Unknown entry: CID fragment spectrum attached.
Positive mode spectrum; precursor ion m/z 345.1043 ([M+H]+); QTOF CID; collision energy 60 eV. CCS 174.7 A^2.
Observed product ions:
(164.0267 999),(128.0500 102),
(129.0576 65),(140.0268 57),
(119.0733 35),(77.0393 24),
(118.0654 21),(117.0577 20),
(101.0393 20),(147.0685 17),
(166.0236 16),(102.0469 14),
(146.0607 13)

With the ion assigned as [M+H]+, the free molecule has mass 345.1043 - 1.0073 = 344.0970.
95 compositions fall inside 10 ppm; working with C15H21ClN2O3S (+2.6 ppm; RDBE 6).
Reading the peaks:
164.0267 C9H7ClN+, loss of C6H15NO3S
140.0268 C7H7ClN+, loss of C8H15NO3S
129.0576 C9H7N+, loss of C6H15ClNO3S
128.0500 C9H6N+, loss of C6H16ClNO3S
119.0733 C8H9N+, loss of C7H13ClNO3S
Our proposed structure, CCNc1ccc(Cl)cc1C(=O)N1CCC(C)S(=O)(=O)CC1, matches the formula C15H21ClN2O3S.
